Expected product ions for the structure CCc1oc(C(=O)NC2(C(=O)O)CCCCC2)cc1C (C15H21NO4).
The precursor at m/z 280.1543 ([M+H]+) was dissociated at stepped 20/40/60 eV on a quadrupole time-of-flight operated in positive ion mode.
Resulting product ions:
79.055 39 C6H7+
81.071 49 C6H9+
98.097 63 C6H12N+
137.061 999 C8H9O2+
234.150 413 C14H20NO2+
280.156 23 C15H22NO4+
Collision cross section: 164.2
